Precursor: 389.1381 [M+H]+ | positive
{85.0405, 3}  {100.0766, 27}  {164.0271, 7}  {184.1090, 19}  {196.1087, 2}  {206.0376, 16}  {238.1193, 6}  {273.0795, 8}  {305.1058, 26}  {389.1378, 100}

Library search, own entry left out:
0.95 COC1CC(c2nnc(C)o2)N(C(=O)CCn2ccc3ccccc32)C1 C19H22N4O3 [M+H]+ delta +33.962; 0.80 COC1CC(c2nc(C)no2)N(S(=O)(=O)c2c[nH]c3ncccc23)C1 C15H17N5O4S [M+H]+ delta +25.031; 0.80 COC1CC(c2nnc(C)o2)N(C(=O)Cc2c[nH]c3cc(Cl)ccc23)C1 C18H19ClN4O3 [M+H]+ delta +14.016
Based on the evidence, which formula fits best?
C19H21ClN4O3
What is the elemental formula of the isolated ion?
C19H22ClN4O3+
Major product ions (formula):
305.1058 C16H18ClN2O2+, 184.1090 C8H14N3O2+, 100.0766 C5H10NO+
In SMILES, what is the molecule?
COC1CC(c2nnc(C)o2)N(C(=O)CCn2ccc3cc(Cl)ccc32)C1
What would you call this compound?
3-(5-chloro-1H-indol-1-yl)-1-[(2R,4R)-4-methoxy-2-(5-methyl-1,3,4-oxadiazol-2-yl)pyrrolidin-1-yl]propan-1-one
MS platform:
Bruker timsTOF Pro 2
Energy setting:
20 eV
CCS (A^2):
178.9
